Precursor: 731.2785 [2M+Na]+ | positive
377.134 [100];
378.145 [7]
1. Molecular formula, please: C17H18N6O3
2. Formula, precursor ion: C34H36N12NaO6+
3. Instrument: Bruker timsTOF Pro 2
4. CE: 40 eV
5. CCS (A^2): 260.6
